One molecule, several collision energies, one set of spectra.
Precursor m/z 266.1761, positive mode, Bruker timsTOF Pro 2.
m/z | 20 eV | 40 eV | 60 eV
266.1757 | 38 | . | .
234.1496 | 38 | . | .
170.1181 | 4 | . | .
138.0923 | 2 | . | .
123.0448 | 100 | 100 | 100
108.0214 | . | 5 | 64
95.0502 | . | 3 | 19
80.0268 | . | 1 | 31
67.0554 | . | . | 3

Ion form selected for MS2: [M+H]+
Major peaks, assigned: 234.1496 C14H20NO2+, 123.0448 C7H7O2+, 108.0214 C6H4O2+, 95.0502 C6H7O+, 80.0268 C5H4O+
So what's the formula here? C15H23NO3
Structure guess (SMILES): CCc1occc1C(=O)N1CCCCC(COC)C1
